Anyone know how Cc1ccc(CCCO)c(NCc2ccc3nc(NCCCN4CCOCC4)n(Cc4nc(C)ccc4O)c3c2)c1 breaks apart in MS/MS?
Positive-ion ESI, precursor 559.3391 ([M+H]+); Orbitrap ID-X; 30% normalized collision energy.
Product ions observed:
128.1069 4 C7H14NO+
186.1031 3
250.0977 100 C15H12N3O+
273.1716 22 C15H21N4O+
307.1563 2 C18H19N4O+
394.2246 47 C22H28N5O2+
